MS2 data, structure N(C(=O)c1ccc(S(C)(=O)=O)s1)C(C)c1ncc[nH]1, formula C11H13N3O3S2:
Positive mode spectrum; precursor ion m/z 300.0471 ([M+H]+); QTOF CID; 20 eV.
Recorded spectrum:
95.0611 <100>, 188.9682 <6>, 205.9948 <7>, 300.0478 <40>.
CCS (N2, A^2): 173.4
